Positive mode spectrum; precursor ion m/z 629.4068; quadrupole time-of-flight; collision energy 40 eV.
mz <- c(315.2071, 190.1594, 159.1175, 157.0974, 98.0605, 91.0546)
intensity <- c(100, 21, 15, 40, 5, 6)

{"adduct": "[2M+H]+", "formula": "C19H26N2O2", "fragments": "315.2071 C19H27N2O2+, 190.1594 C13H20N+, 159.1175 C12H15+, 157.0974 C7H13N2O2+, 98.0605 C5H8NO+, 91.0546 C7H7+", "groups": "amide; lactam; benzene ring", "smiles": "CN(C(=O)C1CCCC(=O)N1)C1CCCCC1c1ccccc1"}
